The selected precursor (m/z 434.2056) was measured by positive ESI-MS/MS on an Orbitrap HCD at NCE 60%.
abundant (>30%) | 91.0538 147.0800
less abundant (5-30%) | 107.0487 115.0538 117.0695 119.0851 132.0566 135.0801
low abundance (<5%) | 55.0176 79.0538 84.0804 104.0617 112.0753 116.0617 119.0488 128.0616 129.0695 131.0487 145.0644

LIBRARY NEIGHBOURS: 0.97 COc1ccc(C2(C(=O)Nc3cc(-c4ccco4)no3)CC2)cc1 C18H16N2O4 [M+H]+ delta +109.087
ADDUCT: [M+H]+
NEUTRAL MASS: 433.2002
FORMULA: C25H27N3O4
NAME: 3-[5-(3-METHOXYPHENYL)-1,2,4-OXADIAZOL-3-YL]-1-[1-(4-METHOXYPHENYL)CYCLOPROPANECARBONYL]PIPERIDINE
SMILES: COc1ccc(C2(C(=O)N3CCCC(c4noc(-c5cccc(OC)c5)n4)C3)CC2)cc1
